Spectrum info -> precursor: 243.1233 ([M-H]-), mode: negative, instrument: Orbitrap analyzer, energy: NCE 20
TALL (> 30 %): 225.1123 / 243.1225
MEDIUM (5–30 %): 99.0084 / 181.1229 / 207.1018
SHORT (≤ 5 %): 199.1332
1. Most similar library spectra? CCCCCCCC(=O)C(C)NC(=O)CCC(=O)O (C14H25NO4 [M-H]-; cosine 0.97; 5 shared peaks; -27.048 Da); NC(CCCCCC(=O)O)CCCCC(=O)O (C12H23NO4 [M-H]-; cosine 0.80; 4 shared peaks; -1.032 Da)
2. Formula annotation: C12H20O5
3. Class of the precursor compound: Medium-chain keto acids and derivatives
4. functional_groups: carboxylic acid, ketone, long alkyl chain
5. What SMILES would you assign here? O=C(O)CCCCCCCC(=O)CCC(=O)O
6. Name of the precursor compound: 4-Oxododecanedioic acid
